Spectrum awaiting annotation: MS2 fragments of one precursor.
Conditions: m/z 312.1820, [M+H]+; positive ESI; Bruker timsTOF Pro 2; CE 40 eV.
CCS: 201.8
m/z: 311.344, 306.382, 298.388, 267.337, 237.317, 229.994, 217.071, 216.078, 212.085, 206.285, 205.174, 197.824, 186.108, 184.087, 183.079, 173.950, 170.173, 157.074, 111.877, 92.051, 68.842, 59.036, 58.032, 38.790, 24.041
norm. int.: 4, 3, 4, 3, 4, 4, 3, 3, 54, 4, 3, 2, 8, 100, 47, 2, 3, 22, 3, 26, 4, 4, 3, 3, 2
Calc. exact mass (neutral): 311.1746
Identify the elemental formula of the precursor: C17H22N5O+
Fragment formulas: 157.074 C10H9N2+
Which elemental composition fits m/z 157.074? C10H9N2+
Loss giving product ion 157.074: C7H13N3O
What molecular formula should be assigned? C17H21N5O
What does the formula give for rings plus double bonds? 10
Substructures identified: amide, secondary amine, aniline nitrogen, benzene ring, piperazine
Compound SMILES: Cc1ccc(Nc2cccc(C(=O)N3CCNCC3C)c2)nn1
